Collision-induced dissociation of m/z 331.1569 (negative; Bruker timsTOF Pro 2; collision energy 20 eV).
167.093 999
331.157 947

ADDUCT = [M-H]-
FORMULA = C17H21FN4O2
SMILES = CC(CC(=O)N1CCCC(c2nc(=O)[nH][nH]2)C1)c1ccc(F)cc1
